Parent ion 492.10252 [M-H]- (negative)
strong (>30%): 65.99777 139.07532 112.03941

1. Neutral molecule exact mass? 493.1100
2. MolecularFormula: C23H28BrNO6
3. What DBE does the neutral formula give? 10
4. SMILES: CCOC(=O)C1=C(N)OC2=C(C(=O)CC(C)(C)C2)C1c1cc(Br)c(OC)c(OCC)c1
5. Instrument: Orbitrap ID-X
6. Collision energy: 60% (normalized)
